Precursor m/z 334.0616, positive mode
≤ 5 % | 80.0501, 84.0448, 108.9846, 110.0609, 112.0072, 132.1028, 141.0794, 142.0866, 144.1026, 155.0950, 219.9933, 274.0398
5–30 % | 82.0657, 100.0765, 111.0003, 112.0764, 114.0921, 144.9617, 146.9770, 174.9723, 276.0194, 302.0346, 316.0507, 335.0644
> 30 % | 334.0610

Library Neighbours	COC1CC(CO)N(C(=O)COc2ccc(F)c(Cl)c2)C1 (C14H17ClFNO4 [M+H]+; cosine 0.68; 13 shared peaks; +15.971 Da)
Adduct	[M+H]+
Neutral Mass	333.0535
Candidate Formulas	C14H17Cl2NO4 (+2.6 ppm), C18H11ClF3N (+3.3 ppm), C9H16FNO9S (+4.0 ppm), C10H7N9O5 (-8.1 ppm), C14H12N3O5P (+8.6 ppm); 87 CHNOPSFCl formulas within 10 ppm
Formula	C14H17Cl2NO4
Fragments	316.0507 C14H16Cl2NO3+, 302.0346 C13H14Cl2NO3+, 276.0194 C11H12Cl2NO3+, 174.9723 C7H5Cl2O+, 144.9617 C6H3Cl2+, 111.0003 C6H4Cl+, 100.0765 C5H10NO+, 82.0657 C5H8N+
Smiles	COC1CC(CO)N(C(=O)COc2cc(Cl)ccc2Cl)C1
Instrument	Bruker timsTOF Pro 2
Collision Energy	20/40/60 eV combined
Ccs	173.7
